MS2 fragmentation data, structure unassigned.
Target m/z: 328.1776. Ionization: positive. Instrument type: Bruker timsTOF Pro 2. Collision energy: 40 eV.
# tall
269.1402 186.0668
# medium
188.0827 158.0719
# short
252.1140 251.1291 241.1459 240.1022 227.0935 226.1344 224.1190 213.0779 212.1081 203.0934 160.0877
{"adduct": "[M+H]+", "formula": "C17H21N5O2", "smiles": "CNC(=O)C1(NC(=O)c2cncc(-c3cnn(C)c3)c2)CCCC1"}
